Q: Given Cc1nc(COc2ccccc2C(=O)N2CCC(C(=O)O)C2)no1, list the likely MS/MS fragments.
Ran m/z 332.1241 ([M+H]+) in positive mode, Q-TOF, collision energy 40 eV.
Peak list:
# m/e,I,assignment
97.040,3,C4H5N2O+
121.029,100,C7H5O2+
175.051,16,C9H7N2O2+
217.062,28,C11H9N2O3+
Collision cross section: 173.2
